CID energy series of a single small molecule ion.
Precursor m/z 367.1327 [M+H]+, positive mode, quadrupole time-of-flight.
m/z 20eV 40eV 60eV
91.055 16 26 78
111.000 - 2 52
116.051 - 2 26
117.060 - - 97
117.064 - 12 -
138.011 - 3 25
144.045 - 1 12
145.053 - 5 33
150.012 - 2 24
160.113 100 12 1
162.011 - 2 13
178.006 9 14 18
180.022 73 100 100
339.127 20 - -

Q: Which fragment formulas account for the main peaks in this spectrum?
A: 160.113 C11H14N+, 111.000 C6H4Cl+, 91.055 C7H7+
Q: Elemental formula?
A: C20H19ClN4O
Q: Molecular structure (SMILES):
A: O=C(c1cn(-c2cccc(Cl)c2)nn1)N1CCC(c2ccccc2)CC1
